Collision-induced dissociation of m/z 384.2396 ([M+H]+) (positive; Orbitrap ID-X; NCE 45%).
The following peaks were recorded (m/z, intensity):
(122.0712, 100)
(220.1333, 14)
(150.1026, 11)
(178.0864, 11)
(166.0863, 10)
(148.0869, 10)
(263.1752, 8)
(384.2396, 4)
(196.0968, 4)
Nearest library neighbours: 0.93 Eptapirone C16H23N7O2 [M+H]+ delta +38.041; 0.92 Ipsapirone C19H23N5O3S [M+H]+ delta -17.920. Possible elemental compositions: C12H31FN9O2P (+0.2 ppm), C21H29N5O2 (+0.5 ppm), C18H33ClF3N3 (+2.1 ppm), C16H29F4N5O (+3.9 ppm), C20H34ClN3O2 (-4.3 ppm); 18 CHNOPSFCl formulas within 5 ppm. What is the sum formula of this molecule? C21H29N5O2. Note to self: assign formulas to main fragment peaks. 263.1752 C15H23N2O2+; 220.1333 C13H18NO2+; 178.0864 C10H12NO2+; 166.0863 C9H12NO2+; 150.1026 C8H12N3+; 148.0869 C8H10N3+; 122.0712 C6H8N3+. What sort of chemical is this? Organoheterocyclic compounds > Diazinanes > Piperazines. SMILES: O=C1C2C3CCC(C3)C2C(=O)N1CCCCN1CCN(c2ncccn2)CC1. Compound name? Tandospirone.
